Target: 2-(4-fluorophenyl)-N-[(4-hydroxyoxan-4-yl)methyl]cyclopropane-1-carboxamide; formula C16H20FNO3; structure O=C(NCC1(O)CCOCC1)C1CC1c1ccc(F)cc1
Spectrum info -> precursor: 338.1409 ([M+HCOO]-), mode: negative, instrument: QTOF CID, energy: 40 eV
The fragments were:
69.0341  6 C4H5O-, 133.0461  5 C9H6F-, 135.0615  59 C9H8F-, 162.0492  7 C10H7FO-,
178.0667  68 C13H8N-, 192.0834  27 C11H11FNO-, 234.0925  53, 244.1142  25 C15H15FNO-,
246.0929  22, 256.1152  6 C16H15FNO-, 274.1240  22 C16H17FNO2-, 292.1355  100 C16H19FNO3-
CCS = 181.0
